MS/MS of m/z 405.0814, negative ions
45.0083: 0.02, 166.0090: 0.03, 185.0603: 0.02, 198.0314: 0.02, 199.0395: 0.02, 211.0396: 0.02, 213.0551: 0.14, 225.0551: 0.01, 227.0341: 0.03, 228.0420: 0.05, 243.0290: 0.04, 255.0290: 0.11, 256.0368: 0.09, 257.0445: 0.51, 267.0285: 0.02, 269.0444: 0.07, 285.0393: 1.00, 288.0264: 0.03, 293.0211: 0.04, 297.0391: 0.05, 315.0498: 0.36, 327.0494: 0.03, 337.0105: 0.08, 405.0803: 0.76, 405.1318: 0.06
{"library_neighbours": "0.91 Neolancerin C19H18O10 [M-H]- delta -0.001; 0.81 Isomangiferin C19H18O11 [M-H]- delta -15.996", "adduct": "[M-H]-", "formula": "C19H18O10", "fragments": "315.0498 C16H11O7-, 285.0393 C15H9O6-, 257.0445 C14H9O5-, 255.0290 C14H7O5-, 213.0551 C13H9O3-", "np_class": "Shikimates and Phenylpropanoids; Xanthones; Plant xanthones", "groups": "phenol, alcohol, benzene ring", "smiles": "c1c(O)c(C2OC(CO)C(O)C(O)C2O)c2oc3ccc(O)cc3c(=O)c2c1O", "name": "Lancerin", "instrument": "Orbitrap ID-X", "collision_energy": "merged NCE 20/30/60"}
